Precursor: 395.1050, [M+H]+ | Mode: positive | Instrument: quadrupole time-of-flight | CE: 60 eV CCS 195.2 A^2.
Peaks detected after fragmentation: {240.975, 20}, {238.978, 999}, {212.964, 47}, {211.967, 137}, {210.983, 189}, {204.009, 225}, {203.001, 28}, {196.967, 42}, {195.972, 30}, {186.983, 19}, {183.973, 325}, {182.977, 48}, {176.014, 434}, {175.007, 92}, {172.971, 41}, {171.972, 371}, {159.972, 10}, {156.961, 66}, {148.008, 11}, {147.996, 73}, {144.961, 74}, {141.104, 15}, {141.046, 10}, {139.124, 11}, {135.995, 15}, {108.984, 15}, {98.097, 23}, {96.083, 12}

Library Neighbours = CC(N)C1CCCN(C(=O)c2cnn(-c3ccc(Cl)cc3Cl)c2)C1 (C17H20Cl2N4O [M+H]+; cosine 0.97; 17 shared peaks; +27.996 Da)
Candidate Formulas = C15H23ClN2O6S (+3.0 ppm), C18H20Cl2N4O2 (+3.5 ppm), C12H17F6N4O2P (-4.1 ppm), C18H19ClF4O3 (+4.7 ppm), C12H25Cl2FN4O3S (-7.9 ppm); 195 CHNOPSFCl formulas within 10 ppm
Formula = C18H20Cl2N4O2
Groups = amide; benzene ring; piperidine; pyrazole; aryl chloride
Smiles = CC(=O)NCC1CCCN(C(=O)c2cnn(-c3ccc(Cl)cc3Cl)c2)C1
Name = N-({1-[1-(2,4-dichlorophenyl)-1H-pyrazole-4-carbonyl]piperidin-3-yl}methyl)acetamide
